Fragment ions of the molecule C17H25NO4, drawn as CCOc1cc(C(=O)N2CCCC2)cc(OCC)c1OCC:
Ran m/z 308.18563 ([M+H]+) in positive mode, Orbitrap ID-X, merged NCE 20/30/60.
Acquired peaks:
S above 30% of base peak: [55.05423 [C4H7+]; 98.05976 [C5H8NO+]; 308.18533 [C17H26NO4+]]
M 5-30%: [70.06512 [C4H8N+]; 122.05957; 123.04401; 151.07573 [C9H11O2+]; 153.01875; 181.05009; 181.08561 [C10H13O3+]; 209.08133 [C11H13O4+]; 237.11207 [C13H17O4+]; 290.17541 [C17H24NO3+]]
W below 5%: [56.01320 [C2H2NO+]; 208.09666 [C11H14NO3+]]
